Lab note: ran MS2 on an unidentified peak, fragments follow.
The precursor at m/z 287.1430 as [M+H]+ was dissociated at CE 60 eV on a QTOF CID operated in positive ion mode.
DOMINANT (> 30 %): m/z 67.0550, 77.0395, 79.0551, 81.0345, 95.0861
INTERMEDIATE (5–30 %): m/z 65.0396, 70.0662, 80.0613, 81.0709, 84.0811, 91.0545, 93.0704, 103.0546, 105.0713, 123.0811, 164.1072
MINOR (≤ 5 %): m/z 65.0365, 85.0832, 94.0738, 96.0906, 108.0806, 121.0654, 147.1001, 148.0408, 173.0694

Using [M+H]+, the arithmetic 287.1430 - 1.0073 gives 286.1357 Da for M.
Within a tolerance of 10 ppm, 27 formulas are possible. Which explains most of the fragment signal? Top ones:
C11H16F2N6O +1.3 ppm, 99%
C13H22N2O3S +2.1 ppm, 98%
C13H19FN2O4 +9.9 ppm, 98%
In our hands C13H22N2O3S and C11H16F2N6O covered the product ions equally; we went with C13H22N2O3S (+2.1 ppm, RDBE 4).
With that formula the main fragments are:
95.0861 C7H11+, loss of C6H12N2O3S
93.0704 C7H9+, loss of C6H14N2O3S
91.0545 C7H7+, loss of C6H16N2O3S
81.0345 C5H5O+, loss of C8H18N2O2S
79.0551 C6H7+, loss of C7H16N2O3S
77.0395 C6H5+, loss of C7H18N2O3S
67.0550 C5H7+, loss of C8H16N2O3S
This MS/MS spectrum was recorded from NS(=O)(=O)CC1CCCN1C(=O)C1C2CCCCC21, which has the formula C13H22N2O3S.
